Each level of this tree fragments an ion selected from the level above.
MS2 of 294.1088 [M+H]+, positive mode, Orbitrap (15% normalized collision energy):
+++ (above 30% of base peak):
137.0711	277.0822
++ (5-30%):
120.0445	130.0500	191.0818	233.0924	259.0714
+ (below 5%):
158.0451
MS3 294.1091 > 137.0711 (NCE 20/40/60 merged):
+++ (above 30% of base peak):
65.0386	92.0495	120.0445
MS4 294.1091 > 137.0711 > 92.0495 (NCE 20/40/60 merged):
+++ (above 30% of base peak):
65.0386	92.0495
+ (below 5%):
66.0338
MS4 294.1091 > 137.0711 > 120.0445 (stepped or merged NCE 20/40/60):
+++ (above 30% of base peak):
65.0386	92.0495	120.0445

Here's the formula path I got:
C13H16N3O5+ -(C6H7NO4)-> C7H9N2O+ -(CH3NO)-> C6H6N+
C13H16N3O5+ -(C6H7NO4)-> C7H9N2O+ -(H3N)-> C7H6NO+
Q: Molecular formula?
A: C13H15N3O5
Q: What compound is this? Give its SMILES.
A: CC(NC(=O)CC(=O)O)C(=O)Nc1ccccc1C(N)=O
Q: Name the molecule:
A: 3-[[1-(2-carbamoylanilino)-1-oxopropan-2-yl]amino]-3-oxopropanoic acid
Q: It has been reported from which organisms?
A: Penicillium chrysogenum
